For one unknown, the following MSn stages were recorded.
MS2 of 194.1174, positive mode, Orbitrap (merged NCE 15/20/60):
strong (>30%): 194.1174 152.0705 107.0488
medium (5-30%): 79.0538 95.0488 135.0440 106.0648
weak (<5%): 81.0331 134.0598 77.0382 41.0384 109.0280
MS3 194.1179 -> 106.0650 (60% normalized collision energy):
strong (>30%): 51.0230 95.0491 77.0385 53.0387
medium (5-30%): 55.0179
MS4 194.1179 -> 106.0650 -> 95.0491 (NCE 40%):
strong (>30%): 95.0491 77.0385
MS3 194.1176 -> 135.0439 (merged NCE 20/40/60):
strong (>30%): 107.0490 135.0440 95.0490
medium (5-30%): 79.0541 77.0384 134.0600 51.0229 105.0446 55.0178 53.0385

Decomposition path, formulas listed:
C11H16NO2+ -(C4H8O2)-> C7H8N+
C11H16NO2+ -(C3H9N)-> C8H7O2+
1. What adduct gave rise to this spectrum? [M+H-H2O]+
2. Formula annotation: C11H17NO3
3. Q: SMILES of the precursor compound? CC(C)NCC(O)c1ccc(O)c(O)c1
4. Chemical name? Isoproterenol
